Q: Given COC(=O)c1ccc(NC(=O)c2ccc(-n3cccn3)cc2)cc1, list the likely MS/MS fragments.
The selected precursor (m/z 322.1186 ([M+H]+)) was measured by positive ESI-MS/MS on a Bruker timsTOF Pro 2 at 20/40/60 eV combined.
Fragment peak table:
m/z 89.039,7 = C7H5+;115.055,4;116.050,26;121.028,2 = C7H5O2+;122.061,5 = C7H8NO+;142.053,10 = C9H6N2+;143.061,28 = C9H7N2+;145.076,5 = C9H9N2+;171.056,100 = C10H7N2O+;290.093,30 = C17H12N3O2+;322.119,45 = C18H16N3O3+.
